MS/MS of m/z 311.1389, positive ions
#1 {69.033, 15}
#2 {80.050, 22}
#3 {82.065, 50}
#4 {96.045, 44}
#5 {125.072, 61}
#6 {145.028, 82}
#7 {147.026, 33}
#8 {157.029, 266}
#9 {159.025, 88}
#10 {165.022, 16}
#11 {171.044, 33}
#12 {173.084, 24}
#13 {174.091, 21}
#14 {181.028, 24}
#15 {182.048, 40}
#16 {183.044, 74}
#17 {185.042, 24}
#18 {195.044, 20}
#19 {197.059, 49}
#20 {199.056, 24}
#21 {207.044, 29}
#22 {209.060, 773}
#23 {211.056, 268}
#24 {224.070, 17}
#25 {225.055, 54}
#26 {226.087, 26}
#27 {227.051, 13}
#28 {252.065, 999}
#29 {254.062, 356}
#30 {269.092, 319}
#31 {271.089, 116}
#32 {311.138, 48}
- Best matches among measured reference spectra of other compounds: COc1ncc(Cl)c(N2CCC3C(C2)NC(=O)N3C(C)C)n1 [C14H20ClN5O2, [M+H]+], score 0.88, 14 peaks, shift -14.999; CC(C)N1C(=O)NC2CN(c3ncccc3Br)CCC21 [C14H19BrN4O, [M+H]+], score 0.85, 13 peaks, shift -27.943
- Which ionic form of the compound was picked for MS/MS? [M+H]+
- Molecule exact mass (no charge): 310.1309
- Molecular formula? C13H19ClN6O
- Deduced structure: CC(C)N1C(=O)NC2CN(c3ncnc(N)c3Cl)CCC21
- Annotated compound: (3aR,7aS)-5-(6-amino-5-chloropyrimidin-4-yl)-1-(propan-2-yl)-octahydro-1H-imidazo[4,5-c]pyridin-2-one
- Instrument: Bruker timsTOF Pro 2
- CE: 40 eV
- CCS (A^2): 164.8
